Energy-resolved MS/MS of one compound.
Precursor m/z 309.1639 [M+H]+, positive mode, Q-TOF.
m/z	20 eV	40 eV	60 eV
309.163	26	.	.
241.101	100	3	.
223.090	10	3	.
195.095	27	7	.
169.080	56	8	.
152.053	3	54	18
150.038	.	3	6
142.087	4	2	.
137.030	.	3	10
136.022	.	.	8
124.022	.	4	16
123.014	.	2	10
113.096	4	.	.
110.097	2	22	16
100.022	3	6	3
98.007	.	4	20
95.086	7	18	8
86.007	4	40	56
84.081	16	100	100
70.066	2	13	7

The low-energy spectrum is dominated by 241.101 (C11H17N2O2S+), the high-energy spectrum by 84.081 (C5H10N+).
1. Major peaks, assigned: 241.101 C11H17N2O2S+; 195.095 C10H15N2S+; 169.080 C8H13N2S+; 152.053 C8H10NS+; 124.022 C6H6NS+; 123.014 C6H5NS+; 110.097 C7H12N+; 98.007 C4H4NS+
2. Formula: C16H24N2O2S
3. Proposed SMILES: CC(OC1CCCC1)C(=O)N1CCCCC1c1nccs1
